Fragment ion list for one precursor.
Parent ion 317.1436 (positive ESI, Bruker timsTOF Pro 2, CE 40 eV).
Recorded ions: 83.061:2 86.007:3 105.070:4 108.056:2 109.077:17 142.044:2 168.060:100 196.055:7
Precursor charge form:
[M+H]+
Which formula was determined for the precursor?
C16H21N4OS+
Neutral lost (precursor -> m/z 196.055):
C8H11N
Anyone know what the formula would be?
C16H20N4OS
What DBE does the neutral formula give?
9
Structure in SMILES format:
Cc1cc(N)nc(SC(C)C(=O)NCCc2ccccc2)n1
Identity:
2-[(4-amino-6-methylpyrimidin-2-yl)sulfanyl]-N-(2-phenylethyl)propanamide
